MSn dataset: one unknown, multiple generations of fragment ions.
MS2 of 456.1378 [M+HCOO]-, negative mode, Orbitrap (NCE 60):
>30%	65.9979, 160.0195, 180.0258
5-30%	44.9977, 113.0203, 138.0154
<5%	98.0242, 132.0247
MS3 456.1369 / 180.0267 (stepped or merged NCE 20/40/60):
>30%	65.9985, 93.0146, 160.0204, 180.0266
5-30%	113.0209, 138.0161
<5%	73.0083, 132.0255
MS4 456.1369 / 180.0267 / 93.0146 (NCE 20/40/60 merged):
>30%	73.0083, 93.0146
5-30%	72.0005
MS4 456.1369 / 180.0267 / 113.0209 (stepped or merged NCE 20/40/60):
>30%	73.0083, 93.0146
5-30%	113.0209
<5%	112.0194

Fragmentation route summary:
C23H20F2N3O5-, minus C14H16N2O4 gives C9H4F2NO-, minus C3H2FNO gives C6H2F-
C23H20F2N3O5-, minus C14H16N2O4 gives C9H4F2NO-, minus C3HNO gives C6H3F2-
1. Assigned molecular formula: C22H19F2N3O3
2. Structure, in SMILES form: Cc1ccc(N2CC(C(=O)NCc3cc(-c4ccc(F)cc4F)on3)CC2=O)cc1
